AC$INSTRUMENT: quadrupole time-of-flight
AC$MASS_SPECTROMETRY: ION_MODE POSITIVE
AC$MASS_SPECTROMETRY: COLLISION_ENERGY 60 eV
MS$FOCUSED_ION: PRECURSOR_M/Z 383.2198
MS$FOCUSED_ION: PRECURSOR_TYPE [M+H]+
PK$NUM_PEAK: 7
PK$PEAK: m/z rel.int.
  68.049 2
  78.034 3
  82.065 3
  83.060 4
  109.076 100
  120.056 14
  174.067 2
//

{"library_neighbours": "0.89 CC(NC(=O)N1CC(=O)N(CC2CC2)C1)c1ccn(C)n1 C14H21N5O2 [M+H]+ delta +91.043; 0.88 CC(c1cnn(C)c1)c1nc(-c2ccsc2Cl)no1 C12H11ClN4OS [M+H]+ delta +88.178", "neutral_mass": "382.2117", "formula": "C20H26N6O2", "fragments": "120.056 C6H6N3+; 109.076 C6H9N2+; 83.060 C4H7N2+", "smiles": "Cc1nn(C(C)(C)C)cc1C(C)NC(=O)CCc1nc(-c2ccccn2)no1"}
